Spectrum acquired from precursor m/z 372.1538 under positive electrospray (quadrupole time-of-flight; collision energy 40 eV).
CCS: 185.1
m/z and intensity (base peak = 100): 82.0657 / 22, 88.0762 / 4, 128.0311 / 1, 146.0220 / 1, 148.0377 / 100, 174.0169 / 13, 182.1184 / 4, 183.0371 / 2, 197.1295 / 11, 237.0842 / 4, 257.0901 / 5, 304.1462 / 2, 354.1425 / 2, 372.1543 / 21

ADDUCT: [M+H]+
FORMULA: C17H20F3N3O3
SMILES: O=C(c1ccncc1C(F)(F)F)N1CCC(C(=O)N2CCOCC2)CC1
